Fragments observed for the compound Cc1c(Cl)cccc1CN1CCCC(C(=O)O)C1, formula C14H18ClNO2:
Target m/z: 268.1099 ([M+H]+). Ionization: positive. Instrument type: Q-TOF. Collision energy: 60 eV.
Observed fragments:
# > 30 %
139.0319 [C8H8Cl+], 104.0627 [C8H8+], 103.0553 [C8H7+], 77.0398 [C6H5+]
# 5–30 %
102.0474 [C8H6+]
# ≤ 5 %
137.0156 [C8H6Cl+], 101.0395 [C8H5+], 99.0004
